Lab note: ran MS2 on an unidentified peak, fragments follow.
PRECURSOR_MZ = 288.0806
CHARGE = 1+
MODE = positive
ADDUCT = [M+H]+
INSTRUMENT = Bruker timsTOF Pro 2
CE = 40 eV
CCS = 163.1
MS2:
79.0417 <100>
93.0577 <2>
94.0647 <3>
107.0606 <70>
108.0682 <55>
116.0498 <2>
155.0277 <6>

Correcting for [M+H]+, the parent compound comes out at 288.0806 - 1.0073 = 287.0733 Da.
Elemental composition C14H13N3O2S (+1.7 ppm, RDBE 10), picked from 40 formulas within 10 ppm.
Top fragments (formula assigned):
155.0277 C6H7N2OS+, loss of C8H7NO
108.0682 C6H8N2+, loss of C8H6NO2S
107.0606 C6H7N2+, loss of C8H7NO2S
79.0417 C5H5N+, loss of C9H9N2O2S
The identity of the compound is c1cncc(CNS(=O)(=O)Cc2ccc(C#N)cc2)c1, formula C14H13N3O2S.
